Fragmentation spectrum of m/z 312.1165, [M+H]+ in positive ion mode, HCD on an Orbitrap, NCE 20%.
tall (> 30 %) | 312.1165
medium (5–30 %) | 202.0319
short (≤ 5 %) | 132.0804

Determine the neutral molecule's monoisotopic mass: 311.1092. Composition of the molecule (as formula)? C17H17N3OS. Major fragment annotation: 132.0804 C9H10N+. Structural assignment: CC(C)(C)c1cc(C(=O)Nc2nc3ccccc3s2)ccn1.
